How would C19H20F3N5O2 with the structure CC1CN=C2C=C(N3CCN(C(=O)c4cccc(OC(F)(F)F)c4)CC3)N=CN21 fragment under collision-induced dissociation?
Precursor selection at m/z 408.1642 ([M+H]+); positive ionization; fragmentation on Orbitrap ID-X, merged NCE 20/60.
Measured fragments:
70.0649 10 C4H8N+
152.0816 6
177.1134 7 C9H13N4+
189.0157 30 C8H4F3O2+
258.0736 38 C12H11F3NO2+
408.1638 100 C19H21F3N5O2+
